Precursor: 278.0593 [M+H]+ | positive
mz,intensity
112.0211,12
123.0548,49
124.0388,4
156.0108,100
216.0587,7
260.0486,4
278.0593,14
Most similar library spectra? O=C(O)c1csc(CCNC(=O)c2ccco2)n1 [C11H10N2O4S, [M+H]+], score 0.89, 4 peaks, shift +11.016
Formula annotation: C12H11N3O3S
From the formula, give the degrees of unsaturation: 9
Write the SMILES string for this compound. O=C(O)c1csc(CCNC(=O)c2ccccn2)n1
MS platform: Orbitrap ID-X
Collision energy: NCE 20%
